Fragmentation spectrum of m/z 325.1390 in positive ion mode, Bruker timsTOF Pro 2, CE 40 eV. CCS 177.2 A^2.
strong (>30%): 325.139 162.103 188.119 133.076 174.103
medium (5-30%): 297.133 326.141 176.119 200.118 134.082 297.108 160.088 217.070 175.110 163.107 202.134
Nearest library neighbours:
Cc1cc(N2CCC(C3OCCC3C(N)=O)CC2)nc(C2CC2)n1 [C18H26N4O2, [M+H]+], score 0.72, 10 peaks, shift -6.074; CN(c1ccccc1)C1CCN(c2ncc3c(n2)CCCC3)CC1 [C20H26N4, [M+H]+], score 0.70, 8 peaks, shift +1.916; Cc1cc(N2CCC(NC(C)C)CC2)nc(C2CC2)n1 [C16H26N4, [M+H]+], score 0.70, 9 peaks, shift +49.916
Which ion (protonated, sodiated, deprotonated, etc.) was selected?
[M+H]+
Formula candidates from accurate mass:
C14H15F3N6 (+2.1 ppm), C10H20F4N2O5 (+2.7 ppm), C13H20ClF3N4 (-3.5 ppm); 51 CHNOPSFCl formulas within 10 ppm
MolecularFormula:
C14H15F3N6
Main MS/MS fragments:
297.108 C12H12F3N6+, 188.119 C11H14N3+, 176.119 C10H14N3+, 174.103 C10H12N3+, 162.103 C9H12N3+, 160.088 C9H10N3+, 133.076 C8H9N2+
Losses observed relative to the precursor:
C2H4 (ethylene) to 297.108
Calculate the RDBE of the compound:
9
What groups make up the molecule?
pyrimidine; trifluoromethyl
Compound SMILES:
Cc1cc(N2CCn3c(nnc3C(F)(F)F)C2)nc(C2CC2)n1
